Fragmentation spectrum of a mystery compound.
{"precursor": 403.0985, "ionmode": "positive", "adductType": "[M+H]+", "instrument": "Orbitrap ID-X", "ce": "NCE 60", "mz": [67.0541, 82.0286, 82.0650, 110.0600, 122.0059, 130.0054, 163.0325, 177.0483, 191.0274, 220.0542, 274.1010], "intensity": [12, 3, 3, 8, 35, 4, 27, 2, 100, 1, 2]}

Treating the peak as [M+H]+ leaves a neutral of 403.0985 - 1.0073 = 402.0912 Da.
108 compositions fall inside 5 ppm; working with C19H19ClN4O2S (-1.2 ppm; RDBE 12).
Fragment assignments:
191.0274 C9H7N2OS+, loss of C10H13ClN2O
163.0325 C8H7N2S+, loss of C11H13ClN2O2
130.0054 C5H5ClNO+, loss of C14H15N3OS
110.0600 C6H8NO+, loss of C13H12ClN3OS
67.0541 C5H7+, loss of C14H13ClN4O2S
Which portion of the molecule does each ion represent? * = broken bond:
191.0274 *C(=O)c1cc(-c2cccs2)nn1C
163.0325 *c1cc(-c2cccs2)nn1C
130.0054 *Oc1ccncc1Cl
110.0600 *C(=O)N1CCCC(*)C1
ID: C(=O)(c1cc(-c2cccs2)nn1C)N1CCCC(Oc2ccncc2Cl)C1  FORMULA: C19H19ClN4O2S
